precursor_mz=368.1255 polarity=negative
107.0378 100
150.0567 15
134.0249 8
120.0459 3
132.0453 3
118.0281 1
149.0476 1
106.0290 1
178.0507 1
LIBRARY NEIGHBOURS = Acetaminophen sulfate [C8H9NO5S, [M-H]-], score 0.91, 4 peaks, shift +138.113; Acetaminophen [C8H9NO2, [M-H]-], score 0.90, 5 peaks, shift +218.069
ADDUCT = [M-H]-
FORMULA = C19H19N3O5
PRECURSOR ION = C19H18N3O5-
FRAGMENTS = 150.0567 C8H8NO2-; 134.0249 C7H4NO2-; 107.0378 C6H5NO-
SMILES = C1CN(c2cccc(CNC(=O)c3cc(NC(C)=O)ccc3O)c2)C(=O)O1
NAME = 5-acetamido-2-hydroxy-N-{[3-(2-oxo-1,3-oxazolidin-3-yl)phenyl]methyl}benzamide
INSTRUMENT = Bruker timsTOF Pro 2
COLLISION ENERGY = 60 eV
CCS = 190.1
